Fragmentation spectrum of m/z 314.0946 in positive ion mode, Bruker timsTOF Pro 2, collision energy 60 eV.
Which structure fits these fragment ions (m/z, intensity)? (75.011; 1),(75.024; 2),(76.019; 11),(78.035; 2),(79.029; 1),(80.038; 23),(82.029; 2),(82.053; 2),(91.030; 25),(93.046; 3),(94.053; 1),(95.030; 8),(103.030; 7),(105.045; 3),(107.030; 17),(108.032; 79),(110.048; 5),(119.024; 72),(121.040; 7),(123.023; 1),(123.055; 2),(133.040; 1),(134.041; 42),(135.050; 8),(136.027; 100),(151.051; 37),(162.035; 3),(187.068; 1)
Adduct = [M+H]+
Formula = C16H12FN3O3
Smiles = COc1ccc(NC(=O)c2cc(-c3cccc(F)c3)no2)cn1
